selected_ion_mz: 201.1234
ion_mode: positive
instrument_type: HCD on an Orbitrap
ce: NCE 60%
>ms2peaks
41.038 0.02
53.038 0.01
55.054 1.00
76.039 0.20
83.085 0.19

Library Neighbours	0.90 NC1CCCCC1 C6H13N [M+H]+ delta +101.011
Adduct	[M+H]+
Neutral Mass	200.1161
Candidate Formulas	C9H16N2O3 (+0.2 ppm)
Formula	C9H16N2O3
Class	Organic acids and derivatives > Carboxylic acids and derivatives
Smiles	O=C(O)CNC(=O)NC1CCCCC1
Name	N-[(CYCLOHEXYLAMINO)CARBONYL]GLYCINE
